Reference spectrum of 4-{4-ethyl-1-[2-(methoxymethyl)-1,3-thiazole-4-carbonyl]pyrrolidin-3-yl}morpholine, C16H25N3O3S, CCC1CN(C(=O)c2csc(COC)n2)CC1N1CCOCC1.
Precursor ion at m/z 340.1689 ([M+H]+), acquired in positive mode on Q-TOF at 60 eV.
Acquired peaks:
<peak_mz>98.0062 100.0759 124.9931 126.0010 126.0919 128.0943 156.0119 158.0092</peak_mz>
<intensity>15 8 6 6 6 6 100 7</intensity>
<ann>"C4H4NS+" "C5H10NO+" "C5H3NOS+" "C5H4NOS+" "C7H12NO+" "C6H12N2O+" "C6H6NO2S+" ""</ann>
